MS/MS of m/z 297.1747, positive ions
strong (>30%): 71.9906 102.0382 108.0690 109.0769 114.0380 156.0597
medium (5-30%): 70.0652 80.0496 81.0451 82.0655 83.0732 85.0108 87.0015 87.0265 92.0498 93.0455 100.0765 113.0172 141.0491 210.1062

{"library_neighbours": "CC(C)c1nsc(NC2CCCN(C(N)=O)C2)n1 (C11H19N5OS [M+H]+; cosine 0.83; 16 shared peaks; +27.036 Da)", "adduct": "[M+H]+", "neutral_mass": "296.1671", "formula": "C14H24N4OS", "fragments": "156.0597 C6H10N3S+; 109.0769 C6H9N2+; 108.0690 C6H8N2+", "groups": "tertiary amine, morpholine, pyrrolidine", "smiles": "CC(C)c1nsc(N2CCCC2CN2CCOCC2)n1", "instrument": "Bruker timsTOF Pro 2", "collision_energy": "60 eV", "ccs": "167.5"}
